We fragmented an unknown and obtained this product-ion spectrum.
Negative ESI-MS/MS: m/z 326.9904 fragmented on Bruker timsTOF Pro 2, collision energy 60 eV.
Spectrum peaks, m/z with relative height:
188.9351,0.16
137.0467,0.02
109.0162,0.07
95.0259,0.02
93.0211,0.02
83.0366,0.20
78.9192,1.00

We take [M-H]-, so the intact neutral weighs 326.9904 + 1.0073 = 327.9977 Da.
Elemental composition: C11H10BrFN4O2, +1.7 ppm, RDBE 8.
Interpretation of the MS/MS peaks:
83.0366 C2H3N4-, loss of C9H6BrFO2
78.9192 Br-, loss of C11H9FN4O2; bromide
The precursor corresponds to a C11H10BrFN4O2 species with structure CC(Oc1ccc(F)cc1Br)C(=O)Nc1nnc[nH]1.
Note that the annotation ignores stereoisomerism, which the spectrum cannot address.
